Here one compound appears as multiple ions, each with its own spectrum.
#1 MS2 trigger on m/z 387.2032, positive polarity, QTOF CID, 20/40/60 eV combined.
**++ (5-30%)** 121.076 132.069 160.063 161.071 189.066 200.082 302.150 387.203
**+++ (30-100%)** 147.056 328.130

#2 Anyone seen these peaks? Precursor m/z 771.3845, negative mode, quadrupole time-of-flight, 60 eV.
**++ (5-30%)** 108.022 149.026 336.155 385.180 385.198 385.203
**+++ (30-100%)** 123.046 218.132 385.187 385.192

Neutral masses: 386.1959 from 387.2032 as [M+H]+; 386.1959 from 771.3845 as [2M-H]-.
{"formula": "C20H26N4O4", "fragments": "from the [M+H]+ precursor, 328.130 C17H18N3O4+; 200.082 C11H10N3O+; 161.071 C9H9N2O+; 160.063 C9H8N2O+; 147.056 C8H7N2O+", "smiles": "CC(C)NC(=O)c1cnn2c1CC(CNC(=O)COc1ccc(O)cc1)CC2"}
